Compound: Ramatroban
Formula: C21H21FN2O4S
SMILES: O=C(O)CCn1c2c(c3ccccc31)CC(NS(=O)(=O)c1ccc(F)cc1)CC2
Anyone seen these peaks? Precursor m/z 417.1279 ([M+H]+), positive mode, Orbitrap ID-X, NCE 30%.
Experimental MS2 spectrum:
242.1180:999[C15H16NO2+] 216.1022:154[C13H14NO2+] 215.0945:21[C13H13NO2+] 182.0966:51[C13H12N+]
